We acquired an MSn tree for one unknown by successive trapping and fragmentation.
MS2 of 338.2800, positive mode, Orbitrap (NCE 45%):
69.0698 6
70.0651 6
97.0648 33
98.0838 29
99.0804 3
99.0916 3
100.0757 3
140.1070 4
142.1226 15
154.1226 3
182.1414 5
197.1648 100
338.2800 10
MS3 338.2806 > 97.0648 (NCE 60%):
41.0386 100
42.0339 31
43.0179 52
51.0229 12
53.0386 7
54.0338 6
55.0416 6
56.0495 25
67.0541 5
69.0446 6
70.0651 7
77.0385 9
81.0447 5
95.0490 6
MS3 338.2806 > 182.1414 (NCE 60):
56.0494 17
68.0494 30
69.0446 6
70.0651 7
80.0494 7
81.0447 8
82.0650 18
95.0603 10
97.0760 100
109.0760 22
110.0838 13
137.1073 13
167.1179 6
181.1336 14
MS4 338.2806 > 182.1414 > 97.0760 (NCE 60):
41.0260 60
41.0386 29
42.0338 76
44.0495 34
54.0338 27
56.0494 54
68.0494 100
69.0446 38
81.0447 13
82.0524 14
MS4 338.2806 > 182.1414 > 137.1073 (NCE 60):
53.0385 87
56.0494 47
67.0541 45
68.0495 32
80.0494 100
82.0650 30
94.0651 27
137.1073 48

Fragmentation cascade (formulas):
C19H36N3O2+ -(C13H27N3O)-> C6H9O+
C19H36N3O2+ -(C9H18NO)-> C10H18N2O+ -(C5H9O)-> C5H9N2+
C19H36N3O2+ -(C9H18NO)-> C10H18N2O+ -(C2H5O)-> C8H13N2+
{"adduct": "[M+H]+", "formula": "C19H35N3O2", "smiles": "CC1CCCC(NC(=O)CN2CCN(CCC3CCOC3)CC2)C1"}
